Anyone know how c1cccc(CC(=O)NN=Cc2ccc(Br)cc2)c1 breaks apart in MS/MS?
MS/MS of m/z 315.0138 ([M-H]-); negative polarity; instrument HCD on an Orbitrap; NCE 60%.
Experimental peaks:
41.9980: 14 (CNO-)
78.9182: 100 (Br-)
91.0546: 3 (C7H7-)
116.0500: 7 (C8H6N-)
117.0339: 13 (C8H5O-)
196.9710: 3 (C7H6BrN2-)
